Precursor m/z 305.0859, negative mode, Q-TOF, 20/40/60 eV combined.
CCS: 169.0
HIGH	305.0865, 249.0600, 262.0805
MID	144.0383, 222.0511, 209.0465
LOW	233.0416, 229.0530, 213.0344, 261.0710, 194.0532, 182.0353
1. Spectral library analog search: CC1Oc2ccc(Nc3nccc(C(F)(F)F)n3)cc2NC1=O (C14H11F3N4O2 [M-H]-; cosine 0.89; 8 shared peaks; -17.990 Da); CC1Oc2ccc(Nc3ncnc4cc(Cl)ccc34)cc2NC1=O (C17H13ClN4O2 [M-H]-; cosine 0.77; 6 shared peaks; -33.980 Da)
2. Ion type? [M-H]-
3. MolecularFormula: C14H12F2N4O2
4. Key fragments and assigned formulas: 262.0805 C13H10F2N3O-, 249.0600 C11H7F2N4O-, 229.0530 C11H6FN4O-, 209.0465 C11H5N4O-, 144.0383 C5H4F2N3-
5. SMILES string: CC1Oc2ccc(Nc3cc(C(F)F)ncn3)cc2NC1=O
